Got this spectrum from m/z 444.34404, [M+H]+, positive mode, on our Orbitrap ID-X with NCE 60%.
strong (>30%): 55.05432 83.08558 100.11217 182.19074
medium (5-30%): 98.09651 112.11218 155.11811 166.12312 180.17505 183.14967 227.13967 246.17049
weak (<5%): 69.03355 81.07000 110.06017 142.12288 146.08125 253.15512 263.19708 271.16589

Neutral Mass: 443.3359
Candidate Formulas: C29H43F2N (+0.9 ppm), C23H45N3O5 (+1.9 ppm), C21H42FN7O2 (-3.7 ppm); 11 CHNOPSFCl formulas within 5 ppm
Formula: C23H45N3O5
Precursor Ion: C23H46N3O5+
Groups: alcohol, tertiary amine, urea, piperidine
Smiles: CC(C)(C)NC(=O)N(CCCCCCN1CC(O)C(O)C(O)C1CO)C1CCCCC1
